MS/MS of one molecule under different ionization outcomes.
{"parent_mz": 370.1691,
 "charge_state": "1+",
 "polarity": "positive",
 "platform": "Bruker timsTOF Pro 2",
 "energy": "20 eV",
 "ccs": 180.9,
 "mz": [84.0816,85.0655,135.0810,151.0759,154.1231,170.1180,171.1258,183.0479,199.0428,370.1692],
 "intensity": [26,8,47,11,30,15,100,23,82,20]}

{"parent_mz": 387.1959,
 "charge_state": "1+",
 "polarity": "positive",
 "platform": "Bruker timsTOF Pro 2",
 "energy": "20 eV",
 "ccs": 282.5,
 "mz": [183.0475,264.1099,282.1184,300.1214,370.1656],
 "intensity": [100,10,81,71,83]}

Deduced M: 369.1618 from 370.1691 as [M+H]+; 369.1621 from 387.1959 as [M+NH4]+.
Q: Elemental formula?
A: C18H27NO5S
Q: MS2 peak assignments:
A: from the [M+H]+ precursor, 199.0428 C9H11O3S+; 171.1258 C9H17NO2+; 154.1231 C9H16NO+; 135.0810 C9H11O+; 84.0816 C5H10N+
Q: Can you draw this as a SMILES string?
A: COc1cc(C)c(S(=O)(=O)N2CC(C)(C)OC3(CCOC3)C2)c(C)c1
